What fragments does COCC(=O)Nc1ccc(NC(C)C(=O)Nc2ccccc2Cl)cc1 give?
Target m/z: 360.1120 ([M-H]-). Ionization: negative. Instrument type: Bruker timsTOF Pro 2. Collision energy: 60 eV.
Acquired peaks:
m/z	Int.
90.034	701
118.029	94
126.012	1000
